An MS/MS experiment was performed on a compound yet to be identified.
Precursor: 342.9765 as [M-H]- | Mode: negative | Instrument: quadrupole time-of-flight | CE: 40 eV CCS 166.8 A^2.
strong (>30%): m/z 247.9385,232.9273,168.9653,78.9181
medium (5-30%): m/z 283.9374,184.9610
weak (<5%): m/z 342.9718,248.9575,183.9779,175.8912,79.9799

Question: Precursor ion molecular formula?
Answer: C12H12BrN2O3S-
Question: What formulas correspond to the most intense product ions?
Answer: 247.9385 C7H7BrNO2S-, 232.9273 C7H6BrO2S-, 168.9653 C7H6Br-, 78.9181 Br-
Question: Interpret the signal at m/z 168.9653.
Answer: C7H6Br-
Question: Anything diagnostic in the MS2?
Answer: 78.9181 = bromide
Question: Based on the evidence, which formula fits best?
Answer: C12H13BrN2O3S
Question: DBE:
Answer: 7
Question: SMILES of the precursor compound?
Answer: Cc1cc(CNS(=O)(=O)c2ccc(Br)cc2C)on1
Question: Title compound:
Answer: 4-bromo-2-methyl-N-[(3-methyl-1,2-oxazol-5-yl)methyl]benzene-1-sulfonamide
